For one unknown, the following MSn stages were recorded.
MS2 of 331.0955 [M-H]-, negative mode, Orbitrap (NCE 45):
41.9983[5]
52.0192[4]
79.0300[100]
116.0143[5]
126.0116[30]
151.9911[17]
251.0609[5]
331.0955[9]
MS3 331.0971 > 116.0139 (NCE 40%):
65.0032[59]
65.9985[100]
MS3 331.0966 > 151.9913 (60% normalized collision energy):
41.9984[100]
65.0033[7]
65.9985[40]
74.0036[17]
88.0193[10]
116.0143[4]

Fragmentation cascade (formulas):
C16H16ClN4O2- -(C9H14ClN3O)-> C7H2NO-
C16H16ClN4O2- -(C9H13N3O)-> C7H3ClNO-
1. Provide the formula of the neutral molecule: C16H17ClN4O2
2. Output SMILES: CC(C)CNC(=O)c1ccc(NC(=O)c2ccnnc2)cc1Cl
